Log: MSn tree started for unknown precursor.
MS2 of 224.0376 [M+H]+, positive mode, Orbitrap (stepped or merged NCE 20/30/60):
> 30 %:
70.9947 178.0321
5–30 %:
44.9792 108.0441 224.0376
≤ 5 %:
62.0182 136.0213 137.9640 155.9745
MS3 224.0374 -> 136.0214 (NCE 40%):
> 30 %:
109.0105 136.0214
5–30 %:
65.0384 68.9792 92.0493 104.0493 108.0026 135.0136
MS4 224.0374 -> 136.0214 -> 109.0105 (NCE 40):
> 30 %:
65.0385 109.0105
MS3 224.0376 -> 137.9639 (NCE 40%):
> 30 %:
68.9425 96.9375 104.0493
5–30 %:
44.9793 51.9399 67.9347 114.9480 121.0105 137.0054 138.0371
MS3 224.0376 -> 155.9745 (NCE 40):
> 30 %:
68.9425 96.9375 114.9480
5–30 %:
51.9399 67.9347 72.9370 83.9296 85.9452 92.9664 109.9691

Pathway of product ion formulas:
C10H10NO3S+ -(C3H4O3)-> C7H6NS+ -(CHN)-> C6H5S+
What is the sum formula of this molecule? C10H9NO3S
Molecular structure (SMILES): Cc1ccc(-c2nc(CC(=O)O)cs2)o1
Name: [2-(5-methyl-2-furyl)-1,3-thiazol-4-yl]acetic acid
